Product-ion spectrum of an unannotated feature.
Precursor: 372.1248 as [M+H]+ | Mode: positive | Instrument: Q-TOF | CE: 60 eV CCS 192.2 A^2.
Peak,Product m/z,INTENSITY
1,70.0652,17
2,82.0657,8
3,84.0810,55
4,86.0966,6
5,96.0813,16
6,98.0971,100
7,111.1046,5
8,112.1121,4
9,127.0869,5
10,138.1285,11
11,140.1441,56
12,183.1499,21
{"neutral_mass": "371.1167", "formula": "C17H23Cl2N3O2", "groups": "amide; tertiary amine; benzene ring; piperidine; aryl chloride", "smiles": "O=C(NC1CCN(CCCC)CC1)C(=O)Nc1ccc(Cl)cc1Cl"}
